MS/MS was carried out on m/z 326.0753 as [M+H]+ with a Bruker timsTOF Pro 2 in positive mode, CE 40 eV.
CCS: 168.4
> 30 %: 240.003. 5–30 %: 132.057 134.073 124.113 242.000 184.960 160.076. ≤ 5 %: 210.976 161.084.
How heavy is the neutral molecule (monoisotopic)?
325.0677
Which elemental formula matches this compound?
C15H20BrNO2
Precursor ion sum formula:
C15H21BrNO2+
Structural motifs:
alcohol, tertiary amine, benzene ring, aryl bromide
SMILES:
OC1(CCN2CCOc3ccc(Br)cc3C2)CCC1
